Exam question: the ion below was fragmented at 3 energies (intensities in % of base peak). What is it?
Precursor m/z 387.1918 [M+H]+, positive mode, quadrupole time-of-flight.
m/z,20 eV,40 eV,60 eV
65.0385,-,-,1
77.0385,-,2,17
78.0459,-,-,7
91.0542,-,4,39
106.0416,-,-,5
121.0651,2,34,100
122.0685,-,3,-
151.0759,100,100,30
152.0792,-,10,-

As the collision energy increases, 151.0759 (C9H11O2+) gives way to 121.0651 (C8H9O+) as the dominant ion.
{"fragments": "151.0759 C9H11O2+; 121.0651 C8H9O+; 91.0542 C7H7+; 77.0385 C6H5+", "formula": "C21H26N2O5", "name": "N-(2,3-dihydro-1,4-benzodioxin-6-yl)-2-{[(2,4-dimethoxyphenyl)methyl](methyl)amino}propanamide", "smiles": "COc1ccc(CN(C)C(C)C(=O)Nc2ccc3c(c2)OCCO3)c(OC)c1"}
